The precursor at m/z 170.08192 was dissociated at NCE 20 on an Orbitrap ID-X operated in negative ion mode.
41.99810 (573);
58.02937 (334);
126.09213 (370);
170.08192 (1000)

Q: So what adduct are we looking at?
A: [M-H]-
Q: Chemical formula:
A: C8H13NO3
Q: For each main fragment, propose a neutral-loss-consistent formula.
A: 126.09213 C7H12NO-, 58.02937 C2H4NO-, 41.99810 CNO-
Q: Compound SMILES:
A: O=C(O)CC1CCCCC(=O)N1
Q: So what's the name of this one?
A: 2-(7-oxoazepan-2-yl)acetic acid
